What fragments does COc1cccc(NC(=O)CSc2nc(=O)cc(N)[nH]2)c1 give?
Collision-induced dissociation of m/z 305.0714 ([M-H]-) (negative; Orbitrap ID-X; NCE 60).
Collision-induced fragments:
Mz 57.975 i 23 label CNS-, Mz 65.998 i 41, Mz 110.035 i 8 label C4H4N3O-, Mz 132.032 i 21, Mz 142.007 i 23 label C4H4N3OS-, Mz 147.056 i 100, Mz 215.057 i 6, Mz 231.088 i 6
